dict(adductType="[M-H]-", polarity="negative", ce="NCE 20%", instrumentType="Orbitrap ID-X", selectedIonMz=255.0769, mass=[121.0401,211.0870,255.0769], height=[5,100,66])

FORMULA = C14H12N2O3
NAME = 3-{[(pyridin-2-yl)formamido]methyl}benzoic acid
SMILES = O=C(O)c1cccc(CNC(=O)c2ccccn2)c1
